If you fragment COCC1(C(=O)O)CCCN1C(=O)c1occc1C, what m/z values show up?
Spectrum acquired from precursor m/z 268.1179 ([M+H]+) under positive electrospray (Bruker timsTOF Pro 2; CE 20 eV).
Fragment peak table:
- intense (above 30% of base peak): 236.0924 [C12H14NO4+]	222.1132 [C12H16NO3+]
- moderate (5-30%): 109.0291 [C6H5O2+]	114.0920 [C6H12NO+]	190.0871 [C11H12NO2+]
- faint (below 5%): 194.1183 [C11H16NO2+]
CCS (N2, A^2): 155.5
